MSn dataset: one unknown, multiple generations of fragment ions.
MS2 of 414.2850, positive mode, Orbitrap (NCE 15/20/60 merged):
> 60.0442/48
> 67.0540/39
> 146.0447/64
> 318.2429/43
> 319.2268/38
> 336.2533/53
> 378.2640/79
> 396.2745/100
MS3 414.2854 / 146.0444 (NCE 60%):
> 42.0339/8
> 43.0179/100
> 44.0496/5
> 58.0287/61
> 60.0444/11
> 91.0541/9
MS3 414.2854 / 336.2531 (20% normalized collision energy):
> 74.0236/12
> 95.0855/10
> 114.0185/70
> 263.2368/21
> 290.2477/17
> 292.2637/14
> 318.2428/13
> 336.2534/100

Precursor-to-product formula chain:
C22H40NO6+, minus C17H32O2 gives C5H8NO4+
C22H40NO6+, minus C2H6O3 gives C20H34NO3+
Adduct: [M+H-H2O]+
Formula: C22H41NO7
Class: Lipids and lipid-like molecules > Fatty Acyls > Fatty acids and conjugates
Smiles: CCCCCCC(O)CCCCCCC=CC(O)C(OC(C)=O)C(O)C(N)C(=O)O
Name: Fumifungin
Reported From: Aspergillus fumigatus
